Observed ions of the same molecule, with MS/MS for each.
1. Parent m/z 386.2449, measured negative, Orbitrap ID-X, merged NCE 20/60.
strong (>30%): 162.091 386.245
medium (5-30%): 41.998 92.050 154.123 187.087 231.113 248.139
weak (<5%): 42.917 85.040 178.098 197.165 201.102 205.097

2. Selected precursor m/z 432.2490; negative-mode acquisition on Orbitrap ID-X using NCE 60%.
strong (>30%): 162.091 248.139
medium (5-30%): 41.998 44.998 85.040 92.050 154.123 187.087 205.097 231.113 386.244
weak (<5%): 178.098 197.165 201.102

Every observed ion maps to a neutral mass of 387.2522 from 386.2449 as [M-H]-; 387.2508 from 432.2490 as [M+HCOO]-.
formula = C22H33N3O3
fragments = from the [M-H]- precursor, 248.139 C13H18N3O2-, 162.091 C10H12NO-, 154.123 C9H16NO-, 92.050 C6H6N-, 41.998 CNO-
smiles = CC(C)C(=O)Nc1ccc(C(=O)NCCNC(=O)CCC2CCCCC2)cc1
